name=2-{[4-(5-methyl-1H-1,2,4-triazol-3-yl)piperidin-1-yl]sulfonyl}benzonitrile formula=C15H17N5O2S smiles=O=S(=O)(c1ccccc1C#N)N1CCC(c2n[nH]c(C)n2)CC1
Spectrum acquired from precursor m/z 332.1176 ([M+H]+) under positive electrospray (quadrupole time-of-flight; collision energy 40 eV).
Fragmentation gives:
w ≤ 5 %: 164.1187, 136.0872 [C7H10N3+], 123.0916 [C7H11N2+]. m 5–30 %: 332.1176 [C15H18N5O2S+], 165.1140 [C8H13N4+], 150.1027 [C8H12N3+], 137.0822 [C6H9N4+], 124.0874 [C6H10N3+], 123.0796, 121.0634, 97.0634, 84.0558 [C3H6N3+], 82.0653 [C5H8N+]. s > 30 %: 151.0981 [C7H11N4+], 138.0904, 110.0715 [C5H8N3+].
CCS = 171.1
